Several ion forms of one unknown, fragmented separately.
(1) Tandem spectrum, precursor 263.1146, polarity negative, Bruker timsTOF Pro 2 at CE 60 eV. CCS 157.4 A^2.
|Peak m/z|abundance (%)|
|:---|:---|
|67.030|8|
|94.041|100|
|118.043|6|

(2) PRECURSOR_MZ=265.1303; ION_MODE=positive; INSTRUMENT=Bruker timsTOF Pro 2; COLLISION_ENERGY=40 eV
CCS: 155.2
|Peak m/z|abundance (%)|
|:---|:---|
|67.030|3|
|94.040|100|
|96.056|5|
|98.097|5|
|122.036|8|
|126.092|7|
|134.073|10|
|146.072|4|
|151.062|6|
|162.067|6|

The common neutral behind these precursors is 264.1219 from 263.1146 as [M-H]-, 264.1230 from 265.1303 as [M+H]+.
Question: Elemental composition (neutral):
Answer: C12H16N4O3
Question: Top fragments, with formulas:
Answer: from the [M-H]- precursor, 94.041 C4H4N3-
Question: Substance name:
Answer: 3-[1-(3-aminopyrazin-2-yl)-N-cyclopropylformamido]-2-methylpropanoic acid
Question: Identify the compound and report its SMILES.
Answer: CC(CN(C(=O)c1nccnc1N)C1CC1)C(=O)O
